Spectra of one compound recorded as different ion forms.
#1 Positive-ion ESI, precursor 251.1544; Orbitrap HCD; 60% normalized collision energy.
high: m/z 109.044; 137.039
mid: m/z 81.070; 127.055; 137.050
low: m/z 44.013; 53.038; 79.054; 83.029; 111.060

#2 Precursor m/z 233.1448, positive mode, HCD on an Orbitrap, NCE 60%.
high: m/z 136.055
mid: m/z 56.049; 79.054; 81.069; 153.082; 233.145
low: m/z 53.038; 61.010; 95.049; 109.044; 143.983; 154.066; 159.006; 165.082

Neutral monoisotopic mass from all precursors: 250.1471 from 251.1544 as [M+H]+; 250.1481 from 233.1448 as [M+H-H2O]+.
Deduce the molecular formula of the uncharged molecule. C14H19FN2O
Product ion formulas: from the [M+H-H2O]+ precursor, 136.055 C8H7FN+, 109.044 C7H6F+, 81.069 C6H9+, 79.054 C6H7+, 56.049 C3H6N+
What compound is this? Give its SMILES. c1c(F)cc(C)cc1C(=O)NC1CCCC1CN
